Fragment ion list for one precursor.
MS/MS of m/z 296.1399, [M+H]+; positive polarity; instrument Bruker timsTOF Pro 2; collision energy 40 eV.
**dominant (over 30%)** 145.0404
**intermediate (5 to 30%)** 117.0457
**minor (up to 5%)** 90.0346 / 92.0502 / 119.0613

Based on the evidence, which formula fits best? C17H17N3O2. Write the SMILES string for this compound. COc1c(C)ccc(NC(=O)c2cnn3ccccc23)c1C.
